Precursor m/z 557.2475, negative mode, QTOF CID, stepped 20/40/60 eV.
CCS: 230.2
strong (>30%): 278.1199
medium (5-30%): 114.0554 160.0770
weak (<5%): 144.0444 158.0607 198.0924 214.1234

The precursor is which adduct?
[2M-H]-
Provide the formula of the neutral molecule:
C15H18FNO3
Precursor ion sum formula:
C30H35F2N2O6-
Key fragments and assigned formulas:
278.1199 C15H17FNO3-, 160.0770 C10H10NO-, 114.0554 C5H8NO2-
Candidate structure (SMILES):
CC(CC(=O)N1CCC(C(=O)O)C1)c1ccccc1F
Which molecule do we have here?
1-[3-(2-fluorophenyl)butanoyl]pyrrolidine-3-carboxylic acid
